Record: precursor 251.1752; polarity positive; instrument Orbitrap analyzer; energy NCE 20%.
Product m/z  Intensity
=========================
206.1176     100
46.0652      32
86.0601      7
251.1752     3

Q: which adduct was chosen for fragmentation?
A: [M+H]+
Q: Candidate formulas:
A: C14H22N2O2 (-0.8 ppm), C9H23ClN6 (+2.6 ppm), C7H22N8S (-3.6 ppm)
Q: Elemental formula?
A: C14H22N2O2
Q: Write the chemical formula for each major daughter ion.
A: 206.1176 C12H16NO2+, 86.0601 C4H8NO+, 46.0652 C2H8N+
Q: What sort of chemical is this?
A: Benzene and substituted derivatives / Phenoxy compounds
Q: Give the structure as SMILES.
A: CCN(C)C(=O)Oc1cccc(C(C)N(C)C)c1
Q: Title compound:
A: rivastigmine
